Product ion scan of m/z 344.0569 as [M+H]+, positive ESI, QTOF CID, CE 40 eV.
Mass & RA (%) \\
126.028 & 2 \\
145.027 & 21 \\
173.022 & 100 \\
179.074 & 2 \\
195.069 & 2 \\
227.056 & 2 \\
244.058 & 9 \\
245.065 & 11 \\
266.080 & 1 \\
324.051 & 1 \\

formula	C15H12F3NO3S
groups	amide; benzene ring; trifluoromethyl
smiles	CS(=O)(=O)c1ccc(NC(=O)c2cccc(C(F)(F)F)c2)cc1
